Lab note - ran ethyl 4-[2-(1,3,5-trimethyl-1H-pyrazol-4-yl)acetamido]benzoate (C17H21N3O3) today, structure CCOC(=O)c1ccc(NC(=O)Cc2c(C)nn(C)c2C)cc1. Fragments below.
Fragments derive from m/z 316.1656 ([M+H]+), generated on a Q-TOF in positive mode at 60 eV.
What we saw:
| m/z | rel. int. | ion |
|---|---|---|
| 123.092 | 100 | C7H11N2+ |
| 82.065 | 19 |  |
| 109.076 | 6 | C6H9N2+ |
| 94.065 | 3 | C6H8N+ |
| 120.044 | 3 | C7H6NO+ |
| 92.049 | 3 | C6H6N+ |
| 68.049 | 2 |  |
